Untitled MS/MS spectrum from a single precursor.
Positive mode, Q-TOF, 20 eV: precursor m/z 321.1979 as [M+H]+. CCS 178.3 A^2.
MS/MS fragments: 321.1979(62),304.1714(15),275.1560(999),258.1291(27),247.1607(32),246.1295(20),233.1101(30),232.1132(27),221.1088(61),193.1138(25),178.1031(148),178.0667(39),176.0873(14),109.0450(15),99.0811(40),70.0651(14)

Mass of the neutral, [M+H]+ basis: 321.1979 - 1.0073 = 320.1906 Da
18 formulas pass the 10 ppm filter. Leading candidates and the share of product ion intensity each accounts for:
C18H25FN2O2 +1.9 ppm, 94%
C8H23F3N8O2 +3.2 ppm, 78%
C11H22F2N8O +6.7 ppm, 79%
C13H28N4O3S +7.5 ppm, 80%
The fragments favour C18H25FN2O2 (+1.9 ppm; RDBE 7).
Observed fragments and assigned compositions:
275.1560 C16H20FN2O+, loss of ethanol (C2H6O)
247.1607 C15H20FN2+, loss of C3H6O2
221.1088 C12H14FN2O+, loss of C6H12O
178.1031 C11H13FN+, loss of C7H13NO2
178.0667 C10H9FNO+, loss of C8H17NO
99.0811 C6H11O+, loss of C12H15FN2O
What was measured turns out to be C1C(N)C(c2ccc(F)cc2)CCN1C(=O)C(OCC)C1CC1, i.e. C18H25FN2O2.
